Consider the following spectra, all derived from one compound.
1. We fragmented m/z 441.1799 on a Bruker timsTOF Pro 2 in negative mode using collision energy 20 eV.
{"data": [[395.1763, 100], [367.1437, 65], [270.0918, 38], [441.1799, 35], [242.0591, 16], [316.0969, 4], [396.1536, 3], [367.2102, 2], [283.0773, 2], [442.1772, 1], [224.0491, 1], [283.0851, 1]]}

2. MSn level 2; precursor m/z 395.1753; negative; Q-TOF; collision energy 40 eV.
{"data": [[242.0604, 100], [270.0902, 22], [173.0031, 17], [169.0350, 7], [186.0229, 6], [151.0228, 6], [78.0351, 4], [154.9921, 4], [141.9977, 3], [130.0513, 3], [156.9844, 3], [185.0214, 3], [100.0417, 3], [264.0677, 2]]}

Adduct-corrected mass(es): 396.1817 from 441.1799 as [M+HCOO]-, 396.1826 from 395.1753 as [M-H]-.
1. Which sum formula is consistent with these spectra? C18H28N4O4S
2. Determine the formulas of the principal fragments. from the [M+HCOO]- precursor, 395.1763 C18H27N4O4S-, 367.1437 C16H23N4O4S-, 270.0918 C11H16N3O3S-, 242.0591 C9H12N3O3S-
3. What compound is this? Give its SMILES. CCOc1ccncc1S(=O)(=O)N1CCN(C(=O)NC2CCCCC2)CC1
4. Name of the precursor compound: N-cyclohexyl-4-[(4-ethoxypyridin-3-yl)sulfonyl]piperazine-1-carboxamide
